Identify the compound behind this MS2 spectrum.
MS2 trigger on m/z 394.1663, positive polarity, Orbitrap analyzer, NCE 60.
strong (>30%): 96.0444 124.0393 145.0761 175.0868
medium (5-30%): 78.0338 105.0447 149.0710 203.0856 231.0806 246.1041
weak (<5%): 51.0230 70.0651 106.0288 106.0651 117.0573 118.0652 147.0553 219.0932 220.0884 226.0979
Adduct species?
[M+H]+
Chemical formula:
C21H20FN5O2
Output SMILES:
COc1ccc(-c2ncnc(N3CCN(C(=O)c4ccccn4)CC3)c2F)cc1
